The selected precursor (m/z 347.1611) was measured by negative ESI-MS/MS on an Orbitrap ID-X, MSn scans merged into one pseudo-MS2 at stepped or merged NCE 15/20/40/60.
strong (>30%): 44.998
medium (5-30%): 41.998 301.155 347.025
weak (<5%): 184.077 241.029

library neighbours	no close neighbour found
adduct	[M+HCOO]-
candidate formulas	C17H22N2O3 (-0.5 ppm), C14H26ClF3O (+1.6 ppm), C12H25F3N2OS (-3.5 ppm), C14H23FN2O4 (-4.3 ppm), C10H19FN8O2 (+4.6 ppm); 13 CHNOPSFCl formulas within 5 ppm
formula	C17H22N2O3
precursor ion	C18H23N2O5-
smiles	c1(C2(NC(=O)OC(C)(C)C)CC(C)(O)C2)ccc(C#N)cc1
